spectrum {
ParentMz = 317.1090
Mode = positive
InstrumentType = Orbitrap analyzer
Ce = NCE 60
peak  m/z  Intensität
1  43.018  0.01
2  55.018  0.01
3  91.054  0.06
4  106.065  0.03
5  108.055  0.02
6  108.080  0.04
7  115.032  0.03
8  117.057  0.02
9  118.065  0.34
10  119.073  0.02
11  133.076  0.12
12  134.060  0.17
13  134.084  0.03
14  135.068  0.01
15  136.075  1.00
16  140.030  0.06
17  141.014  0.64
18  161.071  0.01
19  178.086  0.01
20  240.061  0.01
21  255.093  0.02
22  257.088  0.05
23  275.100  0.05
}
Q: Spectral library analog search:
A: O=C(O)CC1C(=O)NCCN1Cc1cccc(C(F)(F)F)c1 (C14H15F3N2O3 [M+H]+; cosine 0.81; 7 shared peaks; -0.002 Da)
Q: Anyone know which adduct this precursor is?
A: [M+H]+
Q: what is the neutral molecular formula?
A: C17H14F2N2O2
Q: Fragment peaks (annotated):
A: 275.100 C15H13F2N2O+; 257.088 C15H11F2N2+; 141.014 C7H3F2O+; 140.030 C7H4F2N+; 134.060 C8H8NO+; 133.076 C8H9N2+; 118.065 C8H8N+; 91.054 C7H7+
Q: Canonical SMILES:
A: CC(=O)N1CCc2ccc(NC(=O)c3c(F)cccc3F)cc21
